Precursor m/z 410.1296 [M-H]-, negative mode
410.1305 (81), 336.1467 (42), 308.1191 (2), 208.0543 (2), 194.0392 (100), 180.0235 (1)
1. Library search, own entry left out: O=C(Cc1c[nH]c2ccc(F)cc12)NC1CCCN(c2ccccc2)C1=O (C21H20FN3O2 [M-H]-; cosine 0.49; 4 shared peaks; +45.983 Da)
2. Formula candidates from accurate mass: C20H21N5O3S (+0.9 ppm), C14H26ClN5O5S (+6.2 ppm), C15H24F6NO3P (-7.1 ppm); 161 CHNOPSFCl formulas within 10 ppm
3. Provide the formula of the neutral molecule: C20H21N5O3S
4. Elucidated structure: CCn1c(SCC(=O)Nc2cccc(N3CCCC3=O)c2)nnc1-c1ccco1
5. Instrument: Bruker timsTOF Pro 2
6. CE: 20 eV
7. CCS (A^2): 197.5
